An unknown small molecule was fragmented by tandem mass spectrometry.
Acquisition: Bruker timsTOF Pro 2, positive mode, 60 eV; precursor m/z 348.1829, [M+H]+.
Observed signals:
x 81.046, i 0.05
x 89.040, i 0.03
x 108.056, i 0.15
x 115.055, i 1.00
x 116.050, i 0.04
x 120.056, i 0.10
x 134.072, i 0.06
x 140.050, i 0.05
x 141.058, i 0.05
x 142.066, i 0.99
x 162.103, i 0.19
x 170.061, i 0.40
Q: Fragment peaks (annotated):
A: 170.061 C11H8NO+; 162.103 C9H12N3+; 142.066 C10H8N+; 120.056 C6H6N3+; 108.056 C5H6N3+
Q: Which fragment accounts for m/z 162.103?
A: C9H12N3+
Q: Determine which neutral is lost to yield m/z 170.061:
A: C9H14N4
Q: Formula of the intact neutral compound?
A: C20H21N5O
Q: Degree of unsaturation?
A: 13
Q: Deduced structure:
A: Cc1ccc2cc(C(=O)NCC3CCCN3c3cccnn3)ccc2n1
Q: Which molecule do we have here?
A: 2-methyl-N-{[1-(pyridazin-3-yl)pyrrolidin-2-yl]methyl}quinoline-6-carboxamide
